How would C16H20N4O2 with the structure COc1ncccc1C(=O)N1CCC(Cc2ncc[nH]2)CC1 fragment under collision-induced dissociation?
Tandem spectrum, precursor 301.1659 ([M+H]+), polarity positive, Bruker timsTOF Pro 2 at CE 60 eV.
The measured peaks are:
78.035 100 C5H4N+
80.050 25 C5H6N+
93.021 5
106.029 14 C6H4NO+
108.045 25 C6H6NO+
122.024 6 C6H4NO2+
136.040 80 C7H6NO2+
163.123 7 C10H15N2+
